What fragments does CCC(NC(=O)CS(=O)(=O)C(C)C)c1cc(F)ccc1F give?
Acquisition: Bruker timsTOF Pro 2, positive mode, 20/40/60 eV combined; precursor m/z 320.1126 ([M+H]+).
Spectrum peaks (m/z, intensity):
major, above 30% of base peak: 127.0362. moderate, 5-30%: 155.0648,155.0687,166.0542. minor, below 5%: 105.9956,124.0067.
CCS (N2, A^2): 176.2
